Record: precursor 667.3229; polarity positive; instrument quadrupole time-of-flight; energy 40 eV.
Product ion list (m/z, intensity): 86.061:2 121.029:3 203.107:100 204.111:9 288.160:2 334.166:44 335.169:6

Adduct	[2M+H]+
Formula	C18H23NO5
Smiles	O=C(O)C1COCCN1C(=O)c1cccc(OC2CCCCC2)c1
